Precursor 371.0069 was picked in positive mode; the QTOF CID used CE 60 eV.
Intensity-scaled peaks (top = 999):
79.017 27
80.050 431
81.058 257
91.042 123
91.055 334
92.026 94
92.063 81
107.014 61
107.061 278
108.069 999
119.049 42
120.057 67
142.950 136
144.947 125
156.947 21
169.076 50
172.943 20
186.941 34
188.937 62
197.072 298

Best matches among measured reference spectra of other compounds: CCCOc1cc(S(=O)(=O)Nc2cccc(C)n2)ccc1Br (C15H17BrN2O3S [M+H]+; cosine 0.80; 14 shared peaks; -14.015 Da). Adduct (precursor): [M+H]+. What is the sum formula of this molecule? C14H15BrN2O3S. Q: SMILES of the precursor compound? CCOc1cc(S(=O)(=O)Nc2ncccc2C)ccc1Br.
